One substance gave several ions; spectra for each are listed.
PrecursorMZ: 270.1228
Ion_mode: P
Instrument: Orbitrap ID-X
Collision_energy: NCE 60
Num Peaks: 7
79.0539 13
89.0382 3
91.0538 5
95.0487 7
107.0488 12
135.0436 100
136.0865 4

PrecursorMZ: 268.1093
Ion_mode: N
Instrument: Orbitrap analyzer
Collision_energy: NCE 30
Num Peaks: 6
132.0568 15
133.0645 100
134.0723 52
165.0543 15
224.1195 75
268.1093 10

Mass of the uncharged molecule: 269.1155 from 270.1228 as [M+H]+, 269.1166 from 268.1093 as [M-H]-.
1. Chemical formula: C15H15N3O2
2. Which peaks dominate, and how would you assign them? from the [M+H]+ precursor, 135.0436 C8H7O2+, 107.0488 C7H7O+, 95.0487 C6H7O+, 91.0538 C7H7+, 79.0539 C6H7+
3. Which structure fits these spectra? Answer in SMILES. O=C(O)c1cccc(CNc2ncnc3c2CCC3)c1
